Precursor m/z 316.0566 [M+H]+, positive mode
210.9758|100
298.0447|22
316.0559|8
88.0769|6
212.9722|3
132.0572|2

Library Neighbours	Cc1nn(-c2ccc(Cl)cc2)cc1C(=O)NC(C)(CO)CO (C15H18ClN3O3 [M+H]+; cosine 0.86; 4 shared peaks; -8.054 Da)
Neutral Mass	315.0470
Formula	C13H18BrNO3
Rdbe	5
Groups	amide; alcohol; benzene ring; aryl bromide
Smiles	CCc1ccc(Br)cc1C(=O)NC(C)(CO)CO
Instrument	Bruker timsTOF Pro 2
Collision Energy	20 eV
Ccs	166.1
